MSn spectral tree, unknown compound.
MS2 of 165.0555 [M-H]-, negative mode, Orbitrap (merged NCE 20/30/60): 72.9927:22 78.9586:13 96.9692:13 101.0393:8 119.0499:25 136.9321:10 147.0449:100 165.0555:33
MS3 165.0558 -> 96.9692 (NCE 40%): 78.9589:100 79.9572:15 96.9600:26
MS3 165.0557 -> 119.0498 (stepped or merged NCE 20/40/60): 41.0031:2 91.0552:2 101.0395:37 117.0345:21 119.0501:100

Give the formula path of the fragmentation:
C9H9O3- -(CH2O2)-> C8H7O-
- Suggest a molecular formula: C9H10O3
- Any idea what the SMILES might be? O=C(O)C(O)Cc1ccccc1
- Can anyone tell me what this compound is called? DL-3-Phenyllactic acid
